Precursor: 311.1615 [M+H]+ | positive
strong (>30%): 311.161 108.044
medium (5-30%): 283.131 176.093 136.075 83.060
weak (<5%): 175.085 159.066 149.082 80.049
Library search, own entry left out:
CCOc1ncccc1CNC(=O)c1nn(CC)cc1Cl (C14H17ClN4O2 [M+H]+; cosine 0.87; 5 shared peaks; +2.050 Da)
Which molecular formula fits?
C16H18N6O
Which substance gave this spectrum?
N-[(6-ethoxypyridin-3-yl)methyl]-6-(2-methyl-1H-imidazol-1-yl)pyrimidin-4-amine
What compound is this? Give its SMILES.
CCOc1ccc(CNc2cc(-n3ccnc3C)ncn2)cn1
Which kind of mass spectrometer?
Orbitrap ID-X
CE:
NCE 20/45/60 merged
